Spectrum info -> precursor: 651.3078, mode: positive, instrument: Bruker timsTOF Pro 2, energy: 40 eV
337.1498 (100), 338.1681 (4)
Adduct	[2M+Na]+
Neutral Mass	314.1606
Formula	C16H21F3N2O
